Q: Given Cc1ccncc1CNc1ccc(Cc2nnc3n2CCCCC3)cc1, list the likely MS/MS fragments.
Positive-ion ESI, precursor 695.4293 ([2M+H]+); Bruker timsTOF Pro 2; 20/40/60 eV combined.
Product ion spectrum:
High [30-100%]	348.218
Mid [5-30%]	243.161
Low [0-5%]	106.065
Collision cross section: 264.2
